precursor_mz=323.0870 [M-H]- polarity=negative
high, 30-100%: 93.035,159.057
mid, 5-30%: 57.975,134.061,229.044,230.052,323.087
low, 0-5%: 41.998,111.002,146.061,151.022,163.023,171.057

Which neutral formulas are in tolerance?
C9H16F4N2O6 (-0.5 ppm), C26H12 (+1.2 ppm), C18H16N2O2S (+3.2 ppm); 39 CHNOPSFCl formulas within 5 ppm
Identify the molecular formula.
C18H16N2O2S
Annotate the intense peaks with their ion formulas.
230.052 C12H10N2OS-; 229.044 C12H9N2OS-; 134.061 C8H8NO-; 93.035 C6H5O-
Report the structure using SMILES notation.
Cc1ccc(C(=O)Nc2nc(COc3ccccc3)cs2)cc1
MS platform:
Orbitrap ID-X
Which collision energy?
NCE 30
